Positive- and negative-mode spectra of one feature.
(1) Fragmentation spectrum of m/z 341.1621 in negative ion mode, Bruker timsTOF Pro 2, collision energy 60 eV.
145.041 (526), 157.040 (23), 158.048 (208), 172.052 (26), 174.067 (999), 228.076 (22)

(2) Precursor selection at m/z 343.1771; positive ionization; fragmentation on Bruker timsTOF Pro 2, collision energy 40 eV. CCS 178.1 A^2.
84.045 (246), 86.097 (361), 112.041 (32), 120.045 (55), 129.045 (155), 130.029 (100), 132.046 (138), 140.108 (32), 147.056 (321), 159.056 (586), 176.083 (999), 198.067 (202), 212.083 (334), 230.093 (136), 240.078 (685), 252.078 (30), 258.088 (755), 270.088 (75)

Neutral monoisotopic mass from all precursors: 342.1694 from 341.1621 as [M-H]-, 342.1698 from 343.1771 as [M+H]+.
Neutral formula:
C18H22N4O3
Major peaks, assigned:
from the [M+H]+ precursor, 258.088 C13H12N3O3+; 240.078 C13H10N3O2+; 176.083 C9H10N3O+; 159.056 C9H7N2O+; 86.097 C5H12N+
What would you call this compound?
1-(2-methylpropyl)-5-oxo-N-[(4-oxo-3,4-dihydroquinazolin-2-yl)methyl]pyrrolidine-3-carboxamide
Elucidated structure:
CC(C)CN1CC(C(=O)NCc2nc3ccccc3c(=O)[nH]2)CC1=O
